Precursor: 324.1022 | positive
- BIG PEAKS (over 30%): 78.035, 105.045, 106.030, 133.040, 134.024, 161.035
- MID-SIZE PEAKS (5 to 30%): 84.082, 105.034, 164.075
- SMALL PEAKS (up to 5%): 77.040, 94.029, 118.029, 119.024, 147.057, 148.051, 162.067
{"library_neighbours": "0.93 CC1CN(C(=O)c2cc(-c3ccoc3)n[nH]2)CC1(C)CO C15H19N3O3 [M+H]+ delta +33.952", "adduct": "[M+H]+", "formula": "C14H17N3O4S", "smiles": "CS(=O)(=O)CC1CCN(C(=O)c2c[nH]nc2-c2ccoc2)C1", "instrument": "Bruker timsTOF Pro 2", "collision_energy": "60 eV", "ccs": "168.4"}
